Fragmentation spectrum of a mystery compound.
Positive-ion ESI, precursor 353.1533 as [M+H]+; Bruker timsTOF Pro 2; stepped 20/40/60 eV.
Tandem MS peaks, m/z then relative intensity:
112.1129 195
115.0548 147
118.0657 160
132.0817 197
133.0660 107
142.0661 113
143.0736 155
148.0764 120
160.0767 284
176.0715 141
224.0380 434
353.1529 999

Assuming [M+H]+, what neutral mass results? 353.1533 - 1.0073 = 352.1460 Da.
Of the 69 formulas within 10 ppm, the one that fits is C17H24N2O4S (+1.0 ppm, RDBE 7).
Annotated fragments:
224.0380 C10H10NO3S+, loss of C7H15NO
160.0767 C10H10NO+, loss of C7H15NO3S
143.0736 C10H9N+, loss of C7H16NO4S
132.0817 C9H10N+, loss of C8H15NO4S
118.0657 C8H8N+, loss of C9H17NO4S
115.0548 C9H7+, loss of C8H18N2O4S
112.1129 C7H14N+, loss of C10H11NO4S
Likely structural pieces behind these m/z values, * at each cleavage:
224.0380 *S(=O)(=O)c1ccc2c(c1)CCCC(=O)N2
160.0767 *c1ccc2c(c1)CCCC(=O)N2
Hence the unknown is CC1(C)COC(CNS(=O)(=O)c2ccc3c(c2)CCCC(=O)N3)C1, corresponding to C17H24N2O4S.
